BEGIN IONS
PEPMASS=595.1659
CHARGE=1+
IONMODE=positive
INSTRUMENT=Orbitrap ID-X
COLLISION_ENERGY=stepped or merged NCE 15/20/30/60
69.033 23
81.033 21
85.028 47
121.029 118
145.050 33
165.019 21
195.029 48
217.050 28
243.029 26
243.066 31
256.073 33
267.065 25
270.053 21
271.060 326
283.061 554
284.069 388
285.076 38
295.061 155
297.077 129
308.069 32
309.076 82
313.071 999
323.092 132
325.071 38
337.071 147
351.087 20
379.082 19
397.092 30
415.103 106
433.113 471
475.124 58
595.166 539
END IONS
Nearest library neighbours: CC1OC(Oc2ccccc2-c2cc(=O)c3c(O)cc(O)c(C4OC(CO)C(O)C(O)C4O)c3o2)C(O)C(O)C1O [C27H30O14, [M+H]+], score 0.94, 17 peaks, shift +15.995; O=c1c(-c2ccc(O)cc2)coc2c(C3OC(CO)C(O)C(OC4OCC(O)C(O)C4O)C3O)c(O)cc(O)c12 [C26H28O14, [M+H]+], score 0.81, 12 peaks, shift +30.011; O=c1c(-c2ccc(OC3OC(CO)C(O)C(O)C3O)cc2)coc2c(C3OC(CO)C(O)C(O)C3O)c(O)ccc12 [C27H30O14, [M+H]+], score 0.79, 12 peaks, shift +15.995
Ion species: [M+H]+
Molecule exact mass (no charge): 594.1585
Formulas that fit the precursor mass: C27H30O15 (+0.3 ppm), C23H31N8O5PS2 (-1.7 ppm), C20H39Cl2F2O11P (+1.9 ppm), C23H26N6O13 (+4.8 ppm); 446 CHNOPSFCl formulas within 5 ppm
What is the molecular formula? C27H30O15
Peak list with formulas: 433.113 C21H21O10+; 313.071 C17H13O6+; 284.069 C16H12O5+; 283.061 C16H11O5+; 271.060 C15H11O5+
How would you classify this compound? Flavonoid glycosides
Inferred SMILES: O=c1cc(-c2ccc(O)cc2)oc2c(C3OC(CO)C(O)C(O)C3OC3OC(CO)C(O)C(O)C3O)c(O)cc(O)c12
Source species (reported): Cannabis sativa, Trollius ledebouri, Adonis aleppica
